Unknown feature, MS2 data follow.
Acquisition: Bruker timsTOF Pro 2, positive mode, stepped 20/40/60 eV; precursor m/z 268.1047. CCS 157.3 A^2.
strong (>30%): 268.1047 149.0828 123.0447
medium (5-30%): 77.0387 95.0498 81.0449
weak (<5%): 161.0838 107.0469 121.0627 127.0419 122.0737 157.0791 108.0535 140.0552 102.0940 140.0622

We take [M+Na]+, so the intact neutral weighs 268.1047 - 22.9892 = 245.1155 Da.
There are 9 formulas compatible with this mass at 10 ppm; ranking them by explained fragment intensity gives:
C13H15N3O2 -3.9 ppm, 97%
C10H16FN3O3 -8.5 ppm, 94%
C8H15F4N3O +1.4 ppm, 73%
Note: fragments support C13H15N3O2 best. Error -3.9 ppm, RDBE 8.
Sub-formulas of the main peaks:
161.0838 C10H11NO+, loss of C3H4N2NaO
149.0828 C9H11NO+, loss of C4H4N2NaO
95.0498 C6H7O+, loss of C7H8N3NaO
81.0449 C4H5N2+, loss of C9H10NNaO2
77.0387 C6H5+, loss of C7H10N3NaO2; phenyl
Correct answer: COc1ccc(CNC(=O)Cn2cccn2)cc1 with formula C13H15N3O2
